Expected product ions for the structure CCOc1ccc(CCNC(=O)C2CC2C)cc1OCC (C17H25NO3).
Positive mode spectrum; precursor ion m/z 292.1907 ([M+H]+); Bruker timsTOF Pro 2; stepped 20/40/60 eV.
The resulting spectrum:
83.050 <0.288>, 91.055 <0.399>, 109.065 <0.024>, 119.050 <0.210>, 136.053 <0.021>, 137.060 <0.484>, 165.091 <0.379>, 193.123 <1.000>, 210.150 <0.297>, 275.165 <0.114>, 292.191 <0.114>.
Ion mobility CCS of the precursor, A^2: 170.0
